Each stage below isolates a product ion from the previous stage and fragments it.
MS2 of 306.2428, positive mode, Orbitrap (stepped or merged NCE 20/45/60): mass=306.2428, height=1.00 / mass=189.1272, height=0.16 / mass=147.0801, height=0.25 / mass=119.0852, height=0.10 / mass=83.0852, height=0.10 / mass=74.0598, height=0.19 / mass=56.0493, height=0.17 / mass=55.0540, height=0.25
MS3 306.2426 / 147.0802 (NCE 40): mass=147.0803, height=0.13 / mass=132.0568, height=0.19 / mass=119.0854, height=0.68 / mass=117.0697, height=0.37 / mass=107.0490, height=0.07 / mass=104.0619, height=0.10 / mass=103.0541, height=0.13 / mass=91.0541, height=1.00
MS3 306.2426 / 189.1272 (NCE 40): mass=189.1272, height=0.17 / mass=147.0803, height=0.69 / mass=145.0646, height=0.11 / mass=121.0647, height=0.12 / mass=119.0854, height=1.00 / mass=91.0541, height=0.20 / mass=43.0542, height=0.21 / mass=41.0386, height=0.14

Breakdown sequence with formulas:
C19H32NO2+, minus C9H21NO gives C10H11O+
C19H32NO2+, minus C6H15NO gives C13H17O+
adduct: [M+H]+
formula: C19H31NO2
smiles: C(Oc1cc(C)ccc1C(C)C)C(O)CNC1CCCCC1
